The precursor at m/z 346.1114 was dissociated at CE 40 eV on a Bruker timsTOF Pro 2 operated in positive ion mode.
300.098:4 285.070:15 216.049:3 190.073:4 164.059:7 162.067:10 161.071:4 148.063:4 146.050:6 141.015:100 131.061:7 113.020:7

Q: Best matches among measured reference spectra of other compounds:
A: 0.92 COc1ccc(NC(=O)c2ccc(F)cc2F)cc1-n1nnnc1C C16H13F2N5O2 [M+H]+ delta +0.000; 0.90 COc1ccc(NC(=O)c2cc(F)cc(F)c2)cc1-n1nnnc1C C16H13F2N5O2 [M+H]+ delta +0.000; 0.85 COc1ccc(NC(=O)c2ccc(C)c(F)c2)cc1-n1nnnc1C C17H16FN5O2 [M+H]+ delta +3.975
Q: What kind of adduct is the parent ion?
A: [M+H]+
Q: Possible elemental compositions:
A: C16H13F2N5O2 (+1.1 ppm), C19H15N5S (-2.0 ppm), C21H16ClN3 (+2.5 ppm), C8H18ClF2N9S (-6.2 ppm), C10H18ClF2N5O4 (+7.5 ppm); 75 CHNOPSFCl formulas within 10 ppm
Q: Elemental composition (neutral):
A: C16H13F2N5O2
Q: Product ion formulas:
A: 141.015 C7H3F2O+, 113.020 C6H3F2+
Q: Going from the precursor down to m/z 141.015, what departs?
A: C9H11N5O
Q: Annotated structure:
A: COc1ccc(NC(=O)c2c(F)cccc2F)cc1-n1nnnc1C
